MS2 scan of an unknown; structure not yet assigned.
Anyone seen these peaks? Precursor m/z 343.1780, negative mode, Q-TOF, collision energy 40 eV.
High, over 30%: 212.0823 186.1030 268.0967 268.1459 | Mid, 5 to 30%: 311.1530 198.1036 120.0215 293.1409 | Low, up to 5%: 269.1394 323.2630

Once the [M-H]- adduct is accounted for, M = 343.1780 + 1.0073 = 344.1853 Da.
Neutral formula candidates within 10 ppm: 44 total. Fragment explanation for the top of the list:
C18H24N4O3 +1.3 ppm, 98%
C10H28N6O5S +3.2 ppm, 97%
C12H25N8O2P +4.3 ppm, 96%
C11H21FN10O2 +5.7 ppm, 98%
C14H20N10O +9.1 ppm, 93%
Equal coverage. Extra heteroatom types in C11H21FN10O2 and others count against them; C18H24N4O3 stands (+1.3 ppm, RDBE 9).
Formulas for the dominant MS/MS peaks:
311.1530 C17H19N4O2-, loss of methanol (CH4O)
268.1459 C16H18N3O-, loss of C2H5NO2
212.0823 C12H10N3O-, loss of C6H13NO2
198.1036 C12H12N3-, loss of C6H11NO3
186.1030 C11H12N3-, loss of C7H11NO3
Structural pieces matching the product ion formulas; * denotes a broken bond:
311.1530 *C(=O)NC(C(=O)Nc1cc(-c2cc(C)cc(C)c2)n[nH]1)C(C)C
268.1459 *C(C(=O)Nc1cc(-c2cc(C)cc(C)c2)n[nH]1)C(C)C
212.0823 *C(=O)Nc1cc(-c2cc(C)cc(C)c2)n[nH]1
186.1030 *Nc1cc(-c2cc(C)cc(C)c2)n[nH]1
Answer: methyl N-(1-{[3-(3,5-dimethylphenyl)-1H-pyrazol-5-yl]carbamoyl}-2-methylpropyl)carbamate; C18H24N4O3; COC(=O)NC(C(=O)Nc1cc(-c2cc(C)cc(C)c2)n[nH]1)C(C)C
This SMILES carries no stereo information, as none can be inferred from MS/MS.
